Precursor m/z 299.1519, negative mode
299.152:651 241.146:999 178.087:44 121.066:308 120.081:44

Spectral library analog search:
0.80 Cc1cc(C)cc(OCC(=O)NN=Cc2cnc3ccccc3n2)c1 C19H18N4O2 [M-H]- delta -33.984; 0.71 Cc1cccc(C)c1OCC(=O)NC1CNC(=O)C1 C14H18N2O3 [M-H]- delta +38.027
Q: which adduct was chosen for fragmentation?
[M-H]-
Possible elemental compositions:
C16H20N4O2 (+1.8 ppm), C13H26F2O3S (+7.0 ppm), C12H26ClFN2O3 (-8.1 ppm); 26 CHNOPSFCl formulas within 10 ppm
Molecular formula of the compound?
C16H20N4O2
Suggested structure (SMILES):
c12ncnn1CC(NC(=O)COc1ccc(C)c(C)c1)CC2
Which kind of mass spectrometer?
Bruker timsTOF Pro 2
Which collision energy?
20 eV
CCS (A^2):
175.6
